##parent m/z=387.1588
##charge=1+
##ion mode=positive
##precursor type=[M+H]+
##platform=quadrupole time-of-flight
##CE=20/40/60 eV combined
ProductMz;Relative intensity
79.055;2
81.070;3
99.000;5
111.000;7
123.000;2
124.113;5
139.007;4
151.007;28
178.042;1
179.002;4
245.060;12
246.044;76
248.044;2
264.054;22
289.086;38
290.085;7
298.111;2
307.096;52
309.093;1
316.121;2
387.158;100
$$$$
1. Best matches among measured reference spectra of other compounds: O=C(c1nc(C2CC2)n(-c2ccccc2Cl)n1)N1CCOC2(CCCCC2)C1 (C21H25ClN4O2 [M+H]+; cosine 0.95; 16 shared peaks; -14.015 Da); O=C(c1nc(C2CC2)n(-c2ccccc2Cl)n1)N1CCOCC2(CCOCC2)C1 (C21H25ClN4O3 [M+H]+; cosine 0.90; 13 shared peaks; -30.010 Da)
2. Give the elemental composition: C20H23ClN4O2
3. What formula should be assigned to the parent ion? C20H24ClN4O2+
4. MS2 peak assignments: 307.096 C14H16ClN4O2+, 289.086 C14H14ClN4O+, 246.044 C12H9ClN3O+
5. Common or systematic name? 9-[1-(2-chlorophenyl)-5-cyclopropyl-1H-1,2,4-triazole-3-carbonyl]-6-oxa-9-azaspiro[4.5]decane
6. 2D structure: O=C(c1nc(C2CC2)n(-c2ccccc2Cl)n1)N1CCOC2(CCCC2)C1
